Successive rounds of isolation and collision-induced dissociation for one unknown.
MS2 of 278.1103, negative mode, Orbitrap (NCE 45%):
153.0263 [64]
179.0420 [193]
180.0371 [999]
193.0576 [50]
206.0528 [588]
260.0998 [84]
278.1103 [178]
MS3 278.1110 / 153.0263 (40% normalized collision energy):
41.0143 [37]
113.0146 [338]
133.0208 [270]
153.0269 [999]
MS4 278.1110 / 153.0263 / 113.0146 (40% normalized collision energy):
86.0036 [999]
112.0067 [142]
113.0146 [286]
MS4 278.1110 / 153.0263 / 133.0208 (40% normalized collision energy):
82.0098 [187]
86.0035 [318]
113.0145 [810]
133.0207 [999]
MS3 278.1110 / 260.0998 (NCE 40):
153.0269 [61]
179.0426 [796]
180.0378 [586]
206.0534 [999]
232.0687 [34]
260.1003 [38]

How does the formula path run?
C14H14F2N3O-, minus H2O gives C14H12F2N3-
Q: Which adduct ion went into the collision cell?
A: [M-H]-
Q: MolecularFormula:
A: C14H15F2N3O
Q: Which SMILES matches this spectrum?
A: OC1CCC(Nc2cnc3cc(F)c(F)cc3n2)CC1
